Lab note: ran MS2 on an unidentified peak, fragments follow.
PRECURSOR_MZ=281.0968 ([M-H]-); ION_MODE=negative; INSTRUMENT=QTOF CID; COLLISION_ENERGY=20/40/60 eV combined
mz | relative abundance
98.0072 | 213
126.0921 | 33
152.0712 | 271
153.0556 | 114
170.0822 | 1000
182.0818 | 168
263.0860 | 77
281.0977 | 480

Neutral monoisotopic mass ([M-H]-): 281.0968 + 1.0073 = 282.1041 Da
Of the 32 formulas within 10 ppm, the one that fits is C13H18N2O3S (+0.9 ppm, RDBE 6).
Which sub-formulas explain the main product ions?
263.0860 C13H15N2O2S-, loss of water (H2O)
182.0818 C9H12NO3-, loss of C4H5NS
170.0822 C8H12NO3-, loss of C5H5NS
153.0556 C8H9O3-, loss of C5H8N2S
152.0712 C8H10NO2-, loss of C5H7NOS
126.0921 C7H12NO-, loss of C6H5NO2S
98.0072 C4H4NS-, loss of C9H13NO3
So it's O=C(O)C1CCC(C(=O)NCCc2nccs2)CC1, which fits C13H18N2O3S.
